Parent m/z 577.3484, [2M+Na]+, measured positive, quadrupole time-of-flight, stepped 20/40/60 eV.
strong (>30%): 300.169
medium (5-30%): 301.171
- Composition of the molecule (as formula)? C15H23N3O2
- Can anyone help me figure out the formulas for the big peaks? 300.169 C15H23N3NaO2+
